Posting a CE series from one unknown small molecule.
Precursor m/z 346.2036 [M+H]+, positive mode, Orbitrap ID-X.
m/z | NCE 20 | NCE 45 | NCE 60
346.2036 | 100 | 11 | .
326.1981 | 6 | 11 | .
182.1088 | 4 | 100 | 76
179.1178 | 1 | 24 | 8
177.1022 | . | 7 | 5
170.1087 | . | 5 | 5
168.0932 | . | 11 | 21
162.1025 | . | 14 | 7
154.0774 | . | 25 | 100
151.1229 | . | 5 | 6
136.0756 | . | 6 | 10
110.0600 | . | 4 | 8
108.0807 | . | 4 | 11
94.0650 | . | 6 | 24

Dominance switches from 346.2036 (C18H25FN5O+) to 154.0774 (C7H9FN3+) across the collision energy range.
FRAGMENTS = 326.1981 C18H24N5O+; 182.1088 C9H13FN3+; 179.1178 C10H15N2O+; 168.0932 C8H11FN3+; 162.1025 C9H12N3+; 154.0774 C7H9FN3+; 136.0756 C8H10NO+; 94.0650 C6H8N+
FORMULA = C18H24FN5O
SMILES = CCc1ncnc(N2CCCN(Cc3ccn(C)c(=O)c3)CC2)c1F
NAME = 4-{[4-(6-ethyl-5-fluoropyrimidin-4-yl)-1,4-diazepan-1-yl]methyl}-1-methyl-1,2-dihydropyridin-2-one
